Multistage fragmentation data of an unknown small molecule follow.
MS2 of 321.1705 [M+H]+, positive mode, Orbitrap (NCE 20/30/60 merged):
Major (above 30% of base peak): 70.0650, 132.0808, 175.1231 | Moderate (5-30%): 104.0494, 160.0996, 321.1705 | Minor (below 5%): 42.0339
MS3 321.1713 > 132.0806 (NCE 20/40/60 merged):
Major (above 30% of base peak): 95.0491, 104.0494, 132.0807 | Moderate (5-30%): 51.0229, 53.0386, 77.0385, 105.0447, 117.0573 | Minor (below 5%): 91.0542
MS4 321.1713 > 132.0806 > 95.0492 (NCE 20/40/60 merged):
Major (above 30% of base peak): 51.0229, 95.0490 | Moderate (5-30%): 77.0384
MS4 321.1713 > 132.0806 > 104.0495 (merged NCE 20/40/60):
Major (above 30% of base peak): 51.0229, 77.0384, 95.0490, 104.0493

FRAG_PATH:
C19H21N4O+ -(C10H11N3O)-> C9H10N+ -(C2H4)-> C7H6N+
FORMULA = C19H20N4O
SMILES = c1ccc(-c2nnc(CN3CCN(c4ccccc4)CC3)o2)cc1
